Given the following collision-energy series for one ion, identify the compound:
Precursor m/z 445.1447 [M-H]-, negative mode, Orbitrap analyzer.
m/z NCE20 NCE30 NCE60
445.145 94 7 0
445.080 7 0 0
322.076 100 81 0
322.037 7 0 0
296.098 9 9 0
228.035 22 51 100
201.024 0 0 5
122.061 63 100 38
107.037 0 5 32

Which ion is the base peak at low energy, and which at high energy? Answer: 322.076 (C16H12N5OS-) and 228.035 (C10H6N5S-), respectively.
Which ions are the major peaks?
322.076 C16H12N5OS-; 228.035 C10H6N5S-; 122.061 C7H8NO-
What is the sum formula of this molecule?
C23H22N6O2S
Predicted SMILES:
COc1cccc(NC(=O)C2CCN(c3nc4ccc(-c5cncnc5)nc4s3)CC2)c1
Name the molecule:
N-(3-METHOXYPHENYL)-1-[5-(PYRIMIDIN-5-YL)-[1,3]THIAZOLO[5,4-B]PYRIDIN-2-YL]PIPERIDINE-4-CARBOXAMIDE
